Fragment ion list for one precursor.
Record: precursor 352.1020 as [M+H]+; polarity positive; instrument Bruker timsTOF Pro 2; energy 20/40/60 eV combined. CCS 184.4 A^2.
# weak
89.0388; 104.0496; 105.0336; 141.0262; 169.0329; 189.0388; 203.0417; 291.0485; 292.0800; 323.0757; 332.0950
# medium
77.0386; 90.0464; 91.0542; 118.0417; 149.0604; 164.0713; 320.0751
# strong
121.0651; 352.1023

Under [M+H]+, neutral M equals 352.1020 - 1.0073 = 351.0947 Da.
We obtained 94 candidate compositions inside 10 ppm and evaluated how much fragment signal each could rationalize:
C10H18FN7O2S2 -0.1 ppm, 100%
C16H16F2N3O2P -0.3 ppm, 100%
C17H16ClF2N3O -0.8 ppm, 100%
C15H12F3N5O2 +1.2 ppm, 100%
C18H11F2N5O +4.4 ppm, 100%
Tied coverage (C15H12F3N5O2 / C18H11F2N5O). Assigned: C15H12F3N5O2 | +1.2 ppm | RDBE 11
Product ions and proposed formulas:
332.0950 C15H12F2N5O2+, loss of hydrogen fluoride (FH)
320.0751 C14H9F3N5O+, loss of methanol (CH4O)
292.0800 C13H9F3N5+, loss of C2H4O2
164.0713 C9H10NO2+, loss of C6H3F3N4
149.0604 C9H9O2+, loss of C6H4F3N5
121.0651 C8H9O+, loss of C7H4F3N5O
91.0542 C7H7+, loss of C8H6F3N5O2; benzyl/tropylium
89.0388 C7H5+, loss of C8H8F3N5O2
77.0386 C6H5+, loss of C9H8F3N5O2; phenyl
Fragment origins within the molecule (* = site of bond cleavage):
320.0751 *C(=O)c1ccc(CNc2ccc3nnc(C(F)(F)F)n3n2)cc1
292.0800 *c1ccc(CNc2ccc3nnc(C(F)(F)F)n3n2)cc1
164.0713 *NCc1ccc(C(=O)OC)cc1
149.0604 *Cc1ccc(C(=O)OC)cc1
ID: c1cc(CNc2ccc3nnc(C(F)(F)F)n3n2)ccc1C(=O)OC  FORMULA: C15H12F3N5O2
